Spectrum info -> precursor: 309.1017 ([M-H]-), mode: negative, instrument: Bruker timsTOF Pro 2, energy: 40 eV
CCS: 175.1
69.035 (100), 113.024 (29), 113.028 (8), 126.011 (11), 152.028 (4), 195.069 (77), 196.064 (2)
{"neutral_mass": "310.1084", "candidate_formulas": "C15H19ClN2O3 (+1.8 ppm), C13H15FN4O4 (+4.0 ppm), C9H20ClN6O2P (+5.1 ppm), C13H23FO3S2 (+5.5 ppm); 45 CHNOPSFCl formulas within 10 ppm", "formula": "C15H19ClN2O3", "fragments": "195.069 C10H12ClN2-, 152.028 C8H7ClN-, 126.011 C6H5ClN-, 113.024 C5H5O3-, 69.035 C4H5O-", "rdbe": "7", "smiles": "OC(=O)CCCC(=O)N1CCN(c2ccccc2Cl)CC1"}
